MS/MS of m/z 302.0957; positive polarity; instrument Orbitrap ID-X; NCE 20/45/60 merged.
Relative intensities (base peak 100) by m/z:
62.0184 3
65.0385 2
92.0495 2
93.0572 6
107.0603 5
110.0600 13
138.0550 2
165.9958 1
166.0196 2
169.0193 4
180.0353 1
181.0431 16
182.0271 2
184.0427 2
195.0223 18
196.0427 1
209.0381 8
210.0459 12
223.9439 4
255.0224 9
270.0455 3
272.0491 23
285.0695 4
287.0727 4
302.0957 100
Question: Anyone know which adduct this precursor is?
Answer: [M+H]+
Question: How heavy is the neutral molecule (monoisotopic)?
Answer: 301.0885
Question: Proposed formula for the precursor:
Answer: C15H16N3O2S+
Question: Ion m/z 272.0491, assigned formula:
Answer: C13H10N3O2S+
Question: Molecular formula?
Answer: C15H15N3O2S
Question: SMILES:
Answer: COc1ccc(OC)c2sc(NCc3ccccn3)nc12
